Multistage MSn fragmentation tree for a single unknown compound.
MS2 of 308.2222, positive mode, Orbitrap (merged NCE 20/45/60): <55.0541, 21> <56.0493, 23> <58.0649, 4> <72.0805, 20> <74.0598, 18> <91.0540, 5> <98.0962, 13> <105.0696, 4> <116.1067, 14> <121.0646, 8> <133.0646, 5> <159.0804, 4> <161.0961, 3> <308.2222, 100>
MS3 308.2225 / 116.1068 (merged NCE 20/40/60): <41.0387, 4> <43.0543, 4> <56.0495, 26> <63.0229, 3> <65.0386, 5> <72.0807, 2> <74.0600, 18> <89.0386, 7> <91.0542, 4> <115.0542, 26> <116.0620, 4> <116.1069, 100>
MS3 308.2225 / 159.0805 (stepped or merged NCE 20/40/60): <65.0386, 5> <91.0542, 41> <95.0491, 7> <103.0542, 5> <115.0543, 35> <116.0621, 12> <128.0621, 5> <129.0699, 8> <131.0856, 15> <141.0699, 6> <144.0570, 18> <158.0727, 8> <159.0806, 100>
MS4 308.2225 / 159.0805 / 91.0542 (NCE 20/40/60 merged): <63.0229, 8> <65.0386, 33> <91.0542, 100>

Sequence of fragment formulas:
C18H30NO3+, minus C12H16O2 gives C6H14NO+
C18H30NO3+, minus C7H19NO2 gives C11H11O+, minus C4H4O gives C7H7+
{"adduct": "[M+H]+", "formula": "C18H29NO3", "class": "Phenols / Tyrosols and derivatives", "smiles": "CC(C)NCC(O)COc1ccc(CCOCC2CC2)cc1", "name": "Levobetaxolol"}
